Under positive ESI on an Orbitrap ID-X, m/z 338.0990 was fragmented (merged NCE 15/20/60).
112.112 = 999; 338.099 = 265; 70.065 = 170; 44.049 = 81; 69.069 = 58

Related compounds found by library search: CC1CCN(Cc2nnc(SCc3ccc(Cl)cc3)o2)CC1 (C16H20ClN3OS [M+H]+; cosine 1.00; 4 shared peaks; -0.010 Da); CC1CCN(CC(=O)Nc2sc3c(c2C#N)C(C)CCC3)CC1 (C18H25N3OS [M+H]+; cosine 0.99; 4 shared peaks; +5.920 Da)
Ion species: [M+H]+
Which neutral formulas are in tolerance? C15H19N3O2S2 (-0.4 ppm), C15H16F5NS (-1.9 ppm), C23H15NS (-2.4 ppm), C12H17F2N3O4S (+2.8 ppm); 43 CHNOPSFCl formulas within 5 ppm
Formula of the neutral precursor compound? C15H19N3O2S2
Resolved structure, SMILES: CC1CCN(Cc2nnc(SCC(=O)c3cccs3)o2)CC1
